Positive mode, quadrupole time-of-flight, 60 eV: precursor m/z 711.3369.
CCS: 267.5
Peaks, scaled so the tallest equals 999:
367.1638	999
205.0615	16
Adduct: [2M+Na]+
What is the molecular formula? C19H24N2O4
Substructure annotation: amide, methoxy, benzene ring, furan
Name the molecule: 2-[(furan-3-yl)formamido]-N-[1-(2-methoxyphenyl)-2-methylpropan-2-yl]propanamide
Proposed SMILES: COc1ccccc1CC(C)(C)NC(=O)C(C)NC(=O)c1ccoc1
